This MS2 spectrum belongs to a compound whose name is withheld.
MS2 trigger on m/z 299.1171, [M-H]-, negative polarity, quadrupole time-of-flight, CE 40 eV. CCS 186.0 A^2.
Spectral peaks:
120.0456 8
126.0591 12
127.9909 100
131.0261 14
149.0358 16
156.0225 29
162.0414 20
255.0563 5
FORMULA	C14H21ClN2O3
SMILES	CCOc1ncc(C(=O)NCC(C)(O)C(C)C)cc1Cl
